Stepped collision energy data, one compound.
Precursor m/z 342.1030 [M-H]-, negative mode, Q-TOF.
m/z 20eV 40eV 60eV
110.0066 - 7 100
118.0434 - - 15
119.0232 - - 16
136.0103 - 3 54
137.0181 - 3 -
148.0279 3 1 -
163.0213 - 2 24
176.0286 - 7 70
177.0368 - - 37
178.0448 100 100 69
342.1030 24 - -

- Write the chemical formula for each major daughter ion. 178.0448 C8H8N3S-, 176.0286 C8H6N3S-, 119.0232 C6H3N2O-
- Which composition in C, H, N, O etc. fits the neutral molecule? C16H17N5O2S
- Putative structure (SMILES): s1c(C(=O)NCc2cc(OC)ccn2)c(C)c2c(N)nc(C)nc12
